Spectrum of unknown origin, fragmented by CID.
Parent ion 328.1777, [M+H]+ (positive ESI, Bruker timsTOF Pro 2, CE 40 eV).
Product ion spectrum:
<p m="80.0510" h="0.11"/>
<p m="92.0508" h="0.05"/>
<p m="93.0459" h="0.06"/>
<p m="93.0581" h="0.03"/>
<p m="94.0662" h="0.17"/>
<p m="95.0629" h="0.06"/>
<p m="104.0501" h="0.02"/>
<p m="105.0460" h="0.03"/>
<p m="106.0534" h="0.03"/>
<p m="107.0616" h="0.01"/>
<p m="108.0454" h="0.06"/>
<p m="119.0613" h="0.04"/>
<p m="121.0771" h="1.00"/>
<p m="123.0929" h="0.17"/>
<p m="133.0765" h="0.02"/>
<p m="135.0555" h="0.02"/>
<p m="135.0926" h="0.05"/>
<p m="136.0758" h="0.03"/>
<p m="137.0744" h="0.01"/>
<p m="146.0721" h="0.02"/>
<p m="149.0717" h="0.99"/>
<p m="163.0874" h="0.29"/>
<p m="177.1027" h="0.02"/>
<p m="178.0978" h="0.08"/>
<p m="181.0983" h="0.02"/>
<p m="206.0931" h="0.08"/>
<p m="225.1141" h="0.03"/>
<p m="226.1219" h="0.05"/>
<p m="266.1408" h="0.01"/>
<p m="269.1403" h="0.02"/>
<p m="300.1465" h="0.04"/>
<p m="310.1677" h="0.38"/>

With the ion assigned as [M+H]+, the free molecule has mass 328.1777 - 1.0073 = 327.1704.
The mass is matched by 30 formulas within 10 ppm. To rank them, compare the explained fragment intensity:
C14H22FN5O3 -0.7 ppm, 99%
C15H26N3O3P -2.3 ppm, 99%
C17H21N5O2 +2.7 ppm, 98%
Result: C17H21N5O2 (+2.7 ppm, RDBE 10). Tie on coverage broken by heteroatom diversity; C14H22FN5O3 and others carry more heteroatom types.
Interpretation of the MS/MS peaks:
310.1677 C17H20N5O+, loss of water (H2O)
206.0931 C10H12N3O2+, loss of C7H10N2
178.0978 C9H12N3O+, loss of C8H10N2O
163.0874 C9H11N2O+, loss of C8H11N3O
149.0717 C8H9N2O+, loss of C9H13N3O
123.0929 C7H11N2+, loss of C10H11N3O2
121.0771 C7H9N2+, loss of C10H13N3O2
95.0629 C5H7N2+, loss of C12H15N3O2
80.0510 C5H6N+, loss of C12H16N4O2
Explained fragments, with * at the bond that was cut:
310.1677 *CCN(CC*)c1ccc(NC(=O)c2cn(C)nc2C2CC2)nc1
206.0931 *C(=O)Nc1ccc(N2CCOCC2)cn1
178.0978 *Nc1ccc(N2CCOCC2)cn1
163.0874 *c1ccc(N2CCOCC2)cn1
Formula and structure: C17H21N5O2; Cn1cc(C(=O)Nc2ccc(N3CCOCC3)cn2)c(C2CC2)n1
